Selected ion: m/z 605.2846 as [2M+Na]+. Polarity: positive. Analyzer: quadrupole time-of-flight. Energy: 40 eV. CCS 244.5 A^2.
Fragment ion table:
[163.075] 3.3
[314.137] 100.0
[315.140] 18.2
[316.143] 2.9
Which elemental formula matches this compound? C16H21NO4. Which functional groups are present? ester, amide, methoxy, benzene ring. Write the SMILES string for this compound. COC(=O)CN(C(=O)c1cc(C)c(OC)c(C)c1)C1CC1.
